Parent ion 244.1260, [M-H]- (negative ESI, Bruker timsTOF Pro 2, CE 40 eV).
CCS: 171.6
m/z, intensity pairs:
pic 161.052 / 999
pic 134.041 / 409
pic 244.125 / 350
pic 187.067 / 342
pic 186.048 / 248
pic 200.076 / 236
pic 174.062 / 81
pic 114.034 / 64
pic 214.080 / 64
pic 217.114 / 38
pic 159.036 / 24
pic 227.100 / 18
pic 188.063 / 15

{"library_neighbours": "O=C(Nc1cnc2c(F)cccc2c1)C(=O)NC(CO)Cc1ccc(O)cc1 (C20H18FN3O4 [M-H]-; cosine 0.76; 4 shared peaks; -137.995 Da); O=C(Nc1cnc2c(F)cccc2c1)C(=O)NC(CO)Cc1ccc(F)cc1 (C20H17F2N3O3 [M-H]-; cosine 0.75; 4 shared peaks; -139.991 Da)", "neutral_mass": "245.1328", "candidate_formulas": "C14H16FN3 (+1.8 ppm), C11H17F2N3O (-2.8 ppm), C13H21ClFN (-5.6 ppm), C8H18F3N3O2 (-7.5 ppm), C9H19N5OS (+9.2 ppm)", "formula": "C14H16FN3", "fragments": "187.067 C11H8FN2-; 186.048 C10H5FN3-; 161.052 C9H6FN2-", "smiles": "C1CCCNC1c1nc(-c2cccc(F)c2)c[nH]1"}
